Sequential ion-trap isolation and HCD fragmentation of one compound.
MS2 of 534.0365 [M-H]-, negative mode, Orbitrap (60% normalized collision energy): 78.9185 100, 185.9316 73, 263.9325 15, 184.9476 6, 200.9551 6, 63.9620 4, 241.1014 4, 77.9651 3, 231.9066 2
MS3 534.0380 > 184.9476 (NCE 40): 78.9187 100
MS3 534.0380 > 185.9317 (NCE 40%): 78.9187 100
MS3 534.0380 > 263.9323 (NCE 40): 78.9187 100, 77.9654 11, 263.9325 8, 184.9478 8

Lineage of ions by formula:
C27H21BrNO4S- -(C20H14O)-> C7H7BrNO3S-
{"formula": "C27H22BrNO4S", "smiles": "COc1ccc(Br)cc1S(=O)(=O)NC(=O)C=Cc1ccccc1Cc1ccc2ccccc2c1"}
